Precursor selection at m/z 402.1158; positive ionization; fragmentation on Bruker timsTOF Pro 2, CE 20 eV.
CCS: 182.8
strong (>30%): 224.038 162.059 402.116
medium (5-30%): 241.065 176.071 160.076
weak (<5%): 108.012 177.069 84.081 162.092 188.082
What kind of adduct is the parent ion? [M+H]+. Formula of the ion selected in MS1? C16H24N3O5S2+. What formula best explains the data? C16H23N3O5S2. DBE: 7. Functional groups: lactam, sulfonamide, benzene ring, piperidine. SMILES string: CS(=O)(=O)N1CCC(NS(=O)(=O)c2ccc(N3CCCC3=O)cc2)CC1.
